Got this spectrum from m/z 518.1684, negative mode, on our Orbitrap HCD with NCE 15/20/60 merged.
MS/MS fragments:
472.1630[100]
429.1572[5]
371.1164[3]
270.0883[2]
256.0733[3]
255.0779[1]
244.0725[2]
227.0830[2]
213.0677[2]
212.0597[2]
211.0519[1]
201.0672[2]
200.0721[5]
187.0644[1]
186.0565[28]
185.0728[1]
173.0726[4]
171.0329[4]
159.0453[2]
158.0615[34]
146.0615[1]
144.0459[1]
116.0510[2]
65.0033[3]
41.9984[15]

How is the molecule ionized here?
[M+HCOO]-
Can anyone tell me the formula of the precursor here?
C26H24N5O7-
Mass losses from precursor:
CH2O2 (formic acid from the adduct) to 472.1630
Are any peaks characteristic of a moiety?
41.9984 = cyanate
Provide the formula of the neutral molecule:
C25H23N5O5
Unsaturation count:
17
Functional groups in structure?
amide, imide, urea, benzene ring, pyridine, furan
Proposed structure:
Cc1cc(-c2cc(C(=O)NCc3cccc(C4(C)NC(=O)NC4=O)c3)c3c(C)noc3n2)c(C)o1
